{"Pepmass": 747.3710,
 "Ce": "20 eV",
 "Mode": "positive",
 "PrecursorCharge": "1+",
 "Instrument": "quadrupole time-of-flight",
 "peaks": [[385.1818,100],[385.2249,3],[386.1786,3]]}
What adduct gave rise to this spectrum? [2M+Na]+
Based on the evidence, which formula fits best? C19H24F2N4O
